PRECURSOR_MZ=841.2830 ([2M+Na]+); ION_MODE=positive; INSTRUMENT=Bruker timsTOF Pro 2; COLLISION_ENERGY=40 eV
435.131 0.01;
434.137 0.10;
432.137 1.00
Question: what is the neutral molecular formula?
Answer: C19H24FN3O4S
